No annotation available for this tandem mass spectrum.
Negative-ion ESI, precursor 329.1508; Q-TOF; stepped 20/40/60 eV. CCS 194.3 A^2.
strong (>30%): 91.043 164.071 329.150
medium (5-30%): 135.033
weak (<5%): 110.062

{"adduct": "[M-H]-", "neutral_mass": "330.1580", "precursor_ion": "C18H21N2O4-", "fragments": "164.071 C9H10NO2-; 135.033 C7H5NO2-; 91.043 C6H5N-", "formula": "C18H22N2O4", "groups": "ester; amide; benzene ring", "smiles": "CCOC(=O)c1cccc(NC(=O)C2(C(=O)NC3CC3)CCC2)c1"}
